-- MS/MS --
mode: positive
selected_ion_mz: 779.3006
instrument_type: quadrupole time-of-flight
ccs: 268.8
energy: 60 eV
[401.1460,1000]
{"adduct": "[2M+Na]+", "neutral_mass": "378.1555", "formula": "C20H21F3N2O2"}
